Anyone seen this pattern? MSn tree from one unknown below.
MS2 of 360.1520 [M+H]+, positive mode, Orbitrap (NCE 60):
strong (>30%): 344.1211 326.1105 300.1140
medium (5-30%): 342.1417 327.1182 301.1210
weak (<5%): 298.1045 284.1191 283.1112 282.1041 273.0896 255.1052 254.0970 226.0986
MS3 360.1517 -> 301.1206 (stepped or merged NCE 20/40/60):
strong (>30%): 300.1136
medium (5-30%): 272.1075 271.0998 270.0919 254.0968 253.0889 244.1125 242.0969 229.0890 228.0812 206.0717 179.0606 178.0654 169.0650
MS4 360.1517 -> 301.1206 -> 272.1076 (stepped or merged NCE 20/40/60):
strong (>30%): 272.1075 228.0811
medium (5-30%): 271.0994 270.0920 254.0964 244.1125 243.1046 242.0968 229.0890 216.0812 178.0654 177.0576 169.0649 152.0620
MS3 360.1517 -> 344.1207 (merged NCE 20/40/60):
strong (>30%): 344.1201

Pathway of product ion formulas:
C20H19BN3O3+ -(CH4BO2)-> C19H15N3O+ -(HN2)-> C19H14NO+
C20H19BN3O3+ -(CH4)-> C19H15BN3O3+
Formula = C20H18BN3O3
Smiles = COc1c(B(O)O)cccc1-c1nc2ccc3[nH]ncc3c2c2c1CCC2
